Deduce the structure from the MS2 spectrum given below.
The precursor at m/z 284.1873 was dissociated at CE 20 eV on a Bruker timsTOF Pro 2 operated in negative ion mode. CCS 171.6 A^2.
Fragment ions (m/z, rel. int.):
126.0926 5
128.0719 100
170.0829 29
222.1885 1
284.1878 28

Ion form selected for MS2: [M-H]-
Q: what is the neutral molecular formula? C15H27NO4
Deduced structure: CCCC(O)(CCC)CC(=O)N1CCCCC1C(=O)O
